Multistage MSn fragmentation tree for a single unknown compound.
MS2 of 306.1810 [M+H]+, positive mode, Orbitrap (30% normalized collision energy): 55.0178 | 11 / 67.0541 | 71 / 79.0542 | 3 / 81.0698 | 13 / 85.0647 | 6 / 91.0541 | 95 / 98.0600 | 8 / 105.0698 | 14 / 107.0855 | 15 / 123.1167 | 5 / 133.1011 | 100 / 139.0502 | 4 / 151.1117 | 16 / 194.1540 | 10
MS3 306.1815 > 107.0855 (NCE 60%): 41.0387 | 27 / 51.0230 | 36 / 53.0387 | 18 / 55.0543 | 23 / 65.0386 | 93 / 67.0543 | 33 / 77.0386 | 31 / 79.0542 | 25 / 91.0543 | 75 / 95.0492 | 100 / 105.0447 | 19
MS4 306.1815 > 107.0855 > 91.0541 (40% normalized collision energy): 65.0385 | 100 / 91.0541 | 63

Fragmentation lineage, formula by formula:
C16H24N3O3+ -(C8H13N3O3)-> C8H11+ -(CH4)-> C7H7+
Formula	C16H23N3O3
Smiles	O=C(NCCn1ccc(=O)[nH]c1=O)C1CC1C1CCCCC1
